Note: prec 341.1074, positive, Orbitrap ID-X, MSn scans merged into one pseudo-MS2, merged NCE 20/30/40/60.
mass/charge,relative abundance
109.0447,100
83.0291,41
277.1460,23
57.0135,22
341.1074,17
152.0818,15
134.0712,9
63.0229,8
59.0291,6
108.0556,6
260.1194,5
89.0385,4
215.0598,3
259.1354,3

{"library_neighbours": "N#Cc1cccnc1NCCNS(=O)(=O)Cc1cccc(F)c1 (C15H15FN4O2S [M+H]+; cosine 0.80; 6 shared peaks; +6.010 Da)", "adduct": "[M+H]+", "candidate_formulas": "C10H16N10S2 (+0.1 ppm), C14H17FN4O3S (-1.2 ppm), C12H20O11 (-1.3 ppm), C9H18ClFN8OS (+1.3 ppm), C14H15ClF2N6 (-4.0 ppm); 41 CHNOPSFCl formulas within 5 ppm", "formula": "C14H17FN4O3S", "fragments": "215.0598 C7H11N4O2S+, 152.0818 C7H10N3O+, 134.0712 C7H8N3+, 109.0447 C7H6F+, 108.0556 C5H6N3+, 89.0385 C7H5+, 63.0229 C5H3+", "rdbe": "8", "smiles": "n1cn[nH]c1C1CCC(CNS(=O)(=O)Cc2ccccc2F)O1"}
